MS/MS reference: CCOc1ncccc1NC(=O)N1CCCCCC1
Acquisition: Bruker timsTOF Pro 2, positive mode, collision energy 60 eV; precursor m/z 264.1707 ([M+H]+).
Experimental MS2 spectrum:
strong (>30%): 137.035 119.025 91.030 81.045
medium (5-30%): 109.040 98.098
weak (<5%): 118.041 100.112
